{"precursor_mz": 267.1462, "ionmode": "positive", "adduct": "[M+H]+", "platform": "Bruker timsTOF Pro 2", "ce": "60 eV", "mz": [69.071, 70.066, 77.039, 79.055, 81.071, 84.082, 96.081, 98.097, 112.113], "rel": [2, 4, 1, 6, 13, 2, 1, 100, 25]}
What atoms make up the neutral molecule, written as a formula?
C12H18N4O3
Molecular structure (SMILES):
COC(=O)c1ncn(CC(=O)N2CCCCCC2)n1
